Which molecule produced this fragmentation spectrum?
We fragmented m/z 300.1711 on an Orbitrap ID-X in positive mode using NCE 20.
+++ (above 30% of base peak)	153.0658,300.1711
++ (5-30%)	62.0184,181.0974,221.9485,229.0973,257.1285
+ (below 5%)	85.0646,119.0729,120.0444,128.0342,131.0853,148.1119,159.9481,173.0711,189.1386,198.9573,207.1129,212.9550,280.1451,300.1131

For [M+H]+ the neutral molecule weighs 300.1711 - 1.0073 = 299.1638.
Entry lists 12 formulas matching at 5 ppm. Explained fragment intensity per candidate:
C9H23ClFN7O +0.5 ppm, 28%
C10H21N9S -0.8 ppm, 29%
C8H23FN7O2P +1.1 ppm, 29%
C17H21N3O2 +1.5 ppm, 80%
C14H22FN3O3 -2.3 ppm, 68%
With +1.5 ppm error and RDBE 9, C17H21N3O2 fits the fragments better than the alternatives.
Annotated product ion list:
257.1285 C15H17N2O2+, loss of C2H5N
229.0973 C13H13N2O2+, loss of C4H9N
207.1129 C11H15N2O2+, loss of C6H7N
181.0974 C9H13N2O2+, loss of C8H9N
153.0658 C7H9N2O2+, loss of C10H13N
148.1119 C10H14N+, loss of C7H8N2O2
131.0853 C10H11+, loss of C7H11N3O2
Substructure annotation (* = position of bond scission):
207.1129 *CCN(C(=O)c1coc(C)n1)C(C*)CC
153.0658 *CCN(*)C(=O)c1coc(C)n1
148.1119 *C(CC)CN(*)c1ccccc1
Best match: C1CN(c2ccccc2)CC(CC)N1C(=O)c1coc(C)n1 [C17H21N3O2]
